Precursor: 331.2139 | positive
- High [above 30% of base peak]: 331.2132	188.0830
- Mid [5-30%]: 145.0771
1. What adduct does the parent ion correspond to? [M+H]+
2. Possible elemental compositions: C11H26N10S (+1.1 ppm), C18H26N4O2 (+3.2 ppm), C13H26F4N4O (+7.1 ppm); 19 CHNOPSFCl formulas within 10 ppm
3. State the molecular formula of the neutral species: C18H26N4O2
4. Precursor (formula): C18H27N4O2+
5. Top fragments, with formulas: 188.0830 C10H10N3O+; 145.0771 C9H9N2+
6. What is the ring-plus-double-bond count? 8
7. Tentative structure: Cc1ccn2cc(CNC(=O)N3CC(C)(C)OC(C)(C)C3)nc2c1
8. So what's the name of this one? 2,2,6,6-tetramethyl-N-({7-methylimidazo[1,2-a]pyridin-2-yl}methyl)morpholine-4-carboxamide
9. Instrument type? Bruker timsTOF Pro 2
10. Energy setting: 20 eV
11. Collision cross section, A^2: 186.4
